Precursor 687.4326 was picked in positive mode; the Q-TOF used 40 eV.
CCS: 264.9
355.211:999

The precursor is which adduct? [2M+Na]+. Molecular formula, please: C18H28N4O2.
